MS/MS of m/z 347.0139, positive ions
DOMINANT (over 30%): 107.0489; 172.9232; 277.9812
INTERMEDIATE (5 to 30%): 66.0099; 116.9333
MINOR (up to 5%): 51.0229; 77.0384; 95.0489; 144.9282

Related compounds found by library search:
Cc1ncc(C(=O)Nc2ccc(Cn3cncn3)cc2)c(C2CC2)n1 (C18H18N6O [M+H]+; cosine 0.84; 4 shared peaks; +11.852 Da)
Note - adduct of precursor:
[M+H]+
Anyone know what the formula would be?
C14H11BrN4O2
What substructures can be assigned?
amide, benzene ring, furan, aryl bromide
Can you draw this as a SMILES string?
O=C(Nc1ccc(Cn2cncn2)cc1)c1ccc(Br)o1
Which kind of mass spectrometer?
Orbitrap ID-X, MSn scans merged into one pseudo-MS2
Collision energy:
NCE 15/20/40/60 merged
